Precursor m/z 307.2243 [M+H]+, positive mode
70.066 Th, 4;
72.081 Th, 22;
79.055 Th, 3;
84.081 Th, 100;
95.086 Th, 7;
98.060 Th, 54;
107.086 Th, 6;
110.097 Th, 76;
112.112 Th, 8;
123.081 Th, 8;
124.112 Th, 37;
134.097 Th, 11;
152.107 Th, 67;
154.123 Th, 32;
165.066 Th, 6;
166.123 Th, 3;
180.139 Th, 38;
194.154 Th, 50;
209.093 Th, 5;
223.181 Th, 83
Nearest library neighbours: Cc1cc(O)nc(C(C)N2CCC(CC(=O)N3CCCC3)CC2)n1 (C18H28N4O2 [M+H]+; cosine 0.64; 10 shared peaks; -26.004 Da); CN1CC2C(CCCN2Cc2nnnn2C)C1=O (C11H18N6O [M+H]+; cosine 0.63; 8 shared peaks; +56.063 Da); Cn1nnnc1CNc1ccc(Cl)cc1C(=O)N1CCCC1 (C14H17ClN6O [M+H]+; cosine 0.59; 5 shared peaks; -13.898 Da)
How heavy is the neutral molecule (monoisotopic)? 306.2168
Formula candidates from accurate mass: C17H29F3O (-0.1 ppm), C15H26N6O (+0.7 ppm), C13H31N4O2P (-4.7 ppm); 12 CHNOPSFCl formulas within 10 ppm
Identify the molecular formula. C15H26N6O
Precursor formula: C15H27N6O+
Give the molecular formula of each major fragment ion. 223.181 C13H23N2O+, 152.107 C9H14NO+, 110.097 C7H12N+, 98.060 C5H8NO+, 84.081 C5H10N+
Canonical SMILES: Cn1nnnc1CN1CCCC(CC(=O)N2CCCC2)CC1
MS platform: Bruker timsTOF Pro 2
CE: 40 eV
Collision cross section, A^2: 174.5
